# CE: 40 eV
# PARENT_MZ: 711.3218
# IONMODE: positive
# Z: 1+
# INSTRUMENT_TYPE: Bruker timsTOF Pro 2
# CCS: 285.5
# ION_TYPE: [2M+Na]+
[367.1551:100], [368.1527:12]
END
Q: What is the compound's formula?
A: C18H24N4OS
